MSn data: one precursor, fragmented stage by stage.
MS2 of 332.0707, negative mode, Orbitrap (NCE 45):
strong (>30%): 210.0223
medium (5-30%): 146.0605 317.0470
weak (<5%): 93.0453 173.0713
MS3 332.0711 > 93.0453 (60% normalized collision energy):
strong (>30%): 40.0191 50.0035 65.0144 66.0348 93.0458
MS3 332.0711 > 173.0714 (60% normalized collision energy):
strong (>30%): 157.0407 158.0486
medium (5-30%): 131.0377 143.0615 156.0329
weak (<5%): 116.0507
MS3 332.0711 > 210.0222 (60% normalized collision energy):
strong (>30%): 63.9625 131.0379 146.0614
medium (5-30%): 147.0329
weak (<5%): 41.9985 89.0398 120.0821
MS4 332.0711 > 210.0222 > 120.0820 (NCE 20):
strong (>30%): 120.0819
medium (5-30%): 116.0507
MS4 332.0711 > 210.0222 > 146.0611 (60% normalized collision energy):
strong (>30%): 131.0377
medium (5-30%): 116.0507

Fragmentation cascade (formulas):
C15H14N3O4S- -(C10H9NO4S)-> C5H5N2-
C15H14N3O4S- -(C6H6N2O)-> C9H8NO3S- -(O2S)-> C9H8NO-
Adduct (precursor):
[M-H]-
Neutral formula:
C15H15N3O4S
Identity:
N-(6-methoxypyridin-3-yl)-1-methyl-2-oxo-2,3-dihydro-1H-indole-5-sulfonamide
Putative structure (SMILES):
COc1ccc(NS(=O)(=O)c2ccc3c(c2)CC(=O)N3C)cn1
